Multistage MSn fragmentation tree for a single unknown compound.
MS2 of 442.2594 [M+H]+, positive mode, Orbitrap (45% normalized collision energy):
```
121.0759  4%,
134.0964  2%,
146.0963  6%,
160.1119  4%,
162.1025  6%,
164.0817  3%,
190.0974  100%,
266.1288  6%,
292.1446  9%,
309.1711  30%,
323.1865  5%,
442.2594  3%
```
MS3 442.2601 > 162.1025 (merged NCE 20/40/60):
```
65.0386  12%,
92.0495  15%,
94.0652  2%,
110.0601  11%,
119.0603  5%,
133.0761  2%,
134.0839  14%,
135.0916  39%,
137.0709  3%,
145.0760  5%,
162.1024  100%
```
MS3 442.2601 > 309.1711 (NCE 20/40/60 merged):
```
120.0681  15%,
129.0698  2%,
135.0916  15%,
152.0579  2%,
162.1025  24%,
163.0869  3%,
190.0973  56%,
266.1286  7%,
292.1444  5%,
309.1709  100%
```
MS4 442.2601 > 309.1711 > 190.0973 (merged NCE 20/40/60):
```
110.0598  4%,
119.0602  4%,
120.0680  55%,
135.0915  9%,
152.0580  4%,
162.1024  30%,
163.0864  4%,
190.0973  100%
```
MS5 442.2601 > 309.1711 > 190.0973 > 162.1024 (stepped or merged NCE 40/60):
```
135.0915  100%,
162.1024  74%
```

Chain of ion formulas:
C27H32N5O+ -(C18H20N2O)-> C9H12N3+
C27H32N5O+ -(C9H11N)-> C18H21N4O+ -(C8H9N)-> C10H12N3O+ -(CO)-> C9H12N3+
Question: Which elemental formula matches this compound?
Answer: C27H31N5O
Question: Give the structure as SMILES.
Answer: O=C(NCCN1CCc2ccccc2C1)c1ccnc(N2CCNC(c3ccccc3)C2)c1
Question: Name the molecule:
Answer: 2-(3-PHENYLPIPERAZIN-1-YL)-N-[2-(1,2,3,4-TETRAHYDROISOQUINOLIN-2-YL)ETHYL]PYRIDINE-4-CARBOXAMIDE
